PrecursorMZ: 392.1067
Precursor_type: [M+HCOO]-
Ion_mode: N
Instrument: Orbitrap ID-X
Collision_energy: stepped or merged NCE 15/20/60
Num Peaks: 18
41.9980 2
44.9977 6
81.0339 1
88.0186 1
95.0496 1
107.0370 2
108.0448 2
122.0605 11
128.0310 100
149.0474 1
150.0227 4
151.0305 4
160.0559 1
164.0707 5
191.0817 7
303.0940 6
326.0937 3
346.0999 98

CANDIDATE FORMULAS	C11H23ClFN3O4S (+0.9 ppm), C17H15F2N3O3 (+1.0 ppm), C20H17N3OS (-2.1 ppm); 40 CHNOPSFCl formulas within 5 ppm
FORMULA	C17H15F2N3O3
FRAGMENTS	346.0999 C17H14F2N3O3-, 326.0937 C17H13FN3O3-, 191.0817 C10H11N2O2-, 122.0605 C7H8NO-
NEUTRAL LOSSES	CH2O2 (formic acid from the adduct) to 346.0999
RDBE	11
GROUPS	urea, benzene ring, furan, aryl fluoride
SMILES	Cc1noc(C)c1-c1ccc(CNC(=O)Nc2c(F)cccc2F)o1
